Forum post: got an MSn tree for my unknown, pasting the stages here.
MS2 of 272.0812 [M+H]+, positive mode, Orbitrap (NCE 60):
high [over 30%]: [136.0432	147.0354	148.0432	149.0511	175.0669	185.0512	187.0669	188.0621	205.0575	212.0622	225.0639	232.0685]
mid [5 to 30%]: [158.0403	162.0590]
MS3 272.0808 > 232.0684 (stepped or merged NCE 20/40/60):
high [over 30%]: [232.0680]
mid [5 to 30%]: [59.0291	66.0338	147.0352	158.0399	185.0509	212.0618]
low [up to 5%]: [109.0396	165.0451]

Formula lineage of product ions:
C12H10F4N3+ -(F2H2)-> C12H8F2N3+
Formula	C12H9F4N3
Smiles	C1(C(F)(F)F)CC1Nc1ncnc2ccc(F)cc12
